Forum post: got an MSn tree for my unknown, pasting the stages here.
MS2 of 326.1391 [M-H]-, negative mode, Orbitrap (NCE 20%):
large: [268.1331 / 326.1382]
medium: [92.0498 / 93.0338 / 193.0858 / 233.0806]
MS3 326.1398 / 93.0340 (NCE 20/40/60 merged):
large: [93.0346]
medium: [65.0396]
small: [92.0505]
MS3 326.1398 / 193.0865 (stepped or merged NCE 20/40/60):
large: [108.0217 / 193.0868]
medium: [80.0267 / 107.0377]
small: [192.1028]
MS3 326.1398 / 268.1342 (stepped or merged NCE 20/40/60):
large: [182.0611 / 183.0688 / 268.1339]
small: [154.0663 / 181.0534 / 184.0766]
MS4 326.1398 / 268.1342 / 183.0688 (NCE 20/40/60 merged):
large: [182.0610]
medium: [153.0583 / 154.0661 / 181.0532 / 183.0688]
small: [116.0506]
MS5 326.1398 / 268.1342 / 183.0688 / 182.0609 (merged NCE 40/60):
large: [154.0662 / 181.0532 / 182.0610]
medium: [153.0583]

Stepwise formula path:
C19H20NO4-, minus C13H15NO3 gives C6H5O-
C19H20NO4-, minus C2H2O2 gives C17H18NO2-, minus C5H9O gives C12H9NO-, minus H gives C12H8NO-
Which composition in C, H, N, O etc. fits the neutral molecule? C19H21NO4
Which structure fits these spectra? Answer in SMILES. c1(OCC2CCCO2)cccc(NC(=O)COc2ccccc2)c1
